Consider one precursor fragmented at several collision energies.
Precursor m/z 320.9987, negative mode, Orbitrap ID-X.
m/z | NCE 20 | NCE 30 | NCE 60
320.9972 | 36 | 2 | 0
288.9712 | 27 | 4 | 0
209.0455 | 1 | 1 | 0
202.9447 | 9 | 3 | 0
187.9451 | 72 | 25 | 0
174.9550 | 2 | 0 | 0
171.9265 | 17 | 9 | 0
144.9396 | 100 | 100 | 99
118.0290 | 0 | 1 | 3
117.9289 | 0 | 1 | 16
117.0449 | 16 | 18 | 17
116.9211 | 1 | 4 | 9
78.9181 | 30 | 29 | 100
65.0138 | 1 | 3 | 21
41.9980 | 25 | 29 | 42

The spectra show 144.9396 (C3H2BrN2-) as the strongest signal at low energy, with 78.9181 (Br-) taking its place at high energy.
Adduct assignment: [M-H]-. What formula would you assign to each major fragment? 288.9712 C11H6BrN4O-, 187.9451 C4H3BrN3O-, 171.9265 C4HBrN2O-, 144.9396 C3H2BrN2-, 117.0449 C7H5N2-, 78.9181 Br-, 65.0138 C3HN2-, 41.9980 CNO-. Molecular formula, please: C12H11BrN4O2. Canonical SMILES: COc1ccccc1C=NNC(=O)c1[nH]ncc1Br.
